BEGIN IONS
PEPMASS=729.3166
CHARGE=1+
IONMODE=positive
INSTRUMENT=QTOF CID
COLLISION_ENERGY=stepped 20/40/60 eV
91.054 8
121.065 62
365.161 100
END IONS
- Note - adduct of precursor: [2M+H]+
- Suggest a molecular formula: C20H20N4O3
- Peak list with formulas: 365.161 C20H21N4O3+; 121.065 C8H9O+; 91.054 C7H7+
- Annotation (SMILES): COc1ccccc1Cn1cnc2cc(C(=O)N3CCNC(=O)C3)ccc21
